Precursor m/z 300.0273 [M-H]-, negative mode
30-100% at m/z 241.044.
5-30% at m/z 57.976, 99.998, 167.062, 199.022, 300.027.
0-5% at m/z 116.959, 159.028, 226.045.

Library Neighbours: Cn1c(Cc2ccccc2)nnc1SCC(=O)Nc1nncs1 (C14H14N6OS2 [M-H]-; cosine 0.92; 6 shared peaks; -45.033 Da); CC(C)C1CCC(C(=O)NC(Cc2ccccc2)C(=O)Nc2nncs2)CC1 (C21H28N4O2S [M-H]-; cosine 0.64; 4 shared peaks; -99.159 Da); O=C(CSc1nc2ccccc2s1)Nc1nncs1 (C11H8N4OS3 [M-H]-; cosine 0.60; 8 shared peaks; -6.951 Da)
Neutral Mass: 301.0344
Formula: C14H11N3OS2
Groups: amide, thioether, benzene ring
Smiles: s1cnnc1NC(=O)CSc1ccc2ccccc2c1
Instrument: Orbitrap ID-X
Collision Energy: NCE 30
